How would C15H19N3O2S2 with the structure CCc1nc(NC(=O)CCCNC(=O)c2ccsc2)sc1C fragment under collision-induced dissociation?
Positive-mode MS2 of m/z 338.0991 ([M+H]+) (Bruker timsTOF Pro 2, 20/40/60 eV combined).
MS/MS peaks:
+++ (above 30% of base peak):
110.991,143.065
++ (5-30%):
82.995,128.041,196.043,338.099
+ (below 5%):
112.987,145.061
